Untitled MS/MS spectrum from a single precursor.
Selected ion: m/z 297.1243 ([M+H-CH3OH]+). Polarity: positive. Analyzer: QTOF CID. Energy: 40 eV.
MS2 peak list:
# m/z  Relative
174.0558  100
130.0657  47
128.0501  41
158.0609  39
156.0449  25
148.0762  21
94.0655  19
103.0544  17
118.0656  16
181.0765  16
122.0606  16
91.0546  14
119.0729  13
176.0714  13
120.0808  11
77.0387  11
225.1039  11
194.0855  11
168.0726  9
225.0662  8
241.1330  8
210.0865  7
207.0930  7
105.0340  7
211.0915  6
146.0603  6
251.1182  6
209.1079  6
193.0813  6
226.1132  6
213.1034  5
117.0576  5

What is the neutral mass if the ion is [M+H-CH3OH]+? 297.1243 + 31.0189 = 328.1432 Da.
Exam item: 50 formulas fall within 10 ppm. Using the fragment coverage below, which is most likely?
C18H20N2O4 +2.8 ppm, 94%
C12H21N6O3P +6.0 ppm, 95%
C11H17FN8O3 +7.5 ppm, 95%
Result: C18H20N2O4 (+2.8 ppm, RDBE 10). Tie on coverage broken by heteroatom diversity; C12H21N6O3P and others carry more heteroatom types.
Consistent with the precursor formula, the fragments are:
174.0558 C10H8NO2+, loss of C7H9NO
158.0609 C10H8NO+, loss of C7H9NO2
156.0449 C10H6NO+, loss of C7H11NO2
148.0762 C9H10NO+, loss of C8H7NO2
130.0657 C9H8N+, loss of C8H9NO3
128.0501 C9H6N+, loss of C8H11NO3
118.0656 C8H8N+, loss of C9H9NO3
103.0544 C8H7+, loss of C9H10N2O3
94.0655 C6H8N+, loss of C11H9NO3
Spectrum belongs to methyl 3-ethyl-2-(4,5,6,7-tetrahydro-1,2-benzoxazole-3-amido)benzoate (C18H20N2O4); structure given as c1ccc(C(=O)OC)c(NC(=O)c2noc3c2CCCC3)c1CC.
